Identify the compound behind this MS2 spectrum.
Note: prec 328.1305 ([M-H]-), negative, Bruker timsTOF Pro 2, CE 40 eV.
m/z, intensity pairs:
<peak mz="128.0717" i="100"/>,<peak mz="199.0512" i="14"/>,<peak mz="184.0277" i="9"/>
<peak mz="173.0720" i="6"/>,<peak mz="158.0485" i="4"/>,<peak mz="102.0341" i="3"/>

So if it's [M-H]-, the molecule itself is 328.1305 + 1.0073 = 329.1378 Da.
Filtering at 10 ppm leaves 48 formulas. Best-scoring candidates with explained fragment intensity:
C17H19N3O4 +0.7 ppm, 100%
C15H24NO5P -4.4 ppm, 100%
C16H24ClNO4 -4.9 ppm, 100%
Equal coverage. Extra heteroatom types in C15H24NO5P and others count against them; C17H19N3O4 stands (+0.7 ppm, RDBE 10).
How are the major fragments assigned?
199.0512 C11H7N2O2-, loss of C6H11NO2
184.0277 C10H4N2O2-, loss of C7H14NO2
173.0720 C10H9N2O-, loss of C7H9NO3
158.0485 C9H6N2O-, loss of C8H12NO3
128.0717 C6H10NO2-, loss of C11H8N2O2
Fragment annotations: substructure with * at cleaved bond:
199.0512 *C(=O)Cc1nn(C)c(=O)c2ccccc12
184.0277 *C(=O)Cc1nn(*)c(=O)c2ccccc12
173.0720 *Cc1nn(C)c(=O)c2ccccc12
158.0485 *c1nn(C)c(=O)c2ccccc12
Structure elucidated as Cn1nc(CC(=O)N2CCC(C)(C(=O)O)C2)c2ccccc2c1=O; its formula is C17H19N3O4.
WARNING: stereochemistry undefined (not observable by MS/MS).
